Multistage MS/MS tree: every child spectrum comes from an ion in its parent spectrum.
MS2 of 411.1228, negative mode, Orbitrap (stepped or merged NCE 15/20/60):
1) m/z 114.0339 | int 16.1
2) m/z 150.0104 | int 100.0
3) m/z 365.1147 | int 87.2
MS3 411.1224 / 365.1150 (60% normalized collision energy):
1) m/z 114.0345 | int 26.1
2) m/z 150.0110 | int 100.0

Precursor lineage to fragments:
C21H20ClN4O3-, minus CH2O2 gives C20H18ClN4O-
Q: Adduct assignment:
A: [M+HCOO]-
Q: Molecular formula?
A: C20H19ClN4O
Q: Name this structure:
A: 5-CHLORO-N-[(1-PROPYL-1H-1,3-BENZODIAZOL-5-YL)METHYL]-1H-INDOLE-2-CARBOXAMIDE
Q: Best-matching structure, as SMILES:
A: CCCn1cnc2cc(CNC(=O)c3cc4cc(Cl)ccc4[nH]3)ccc21
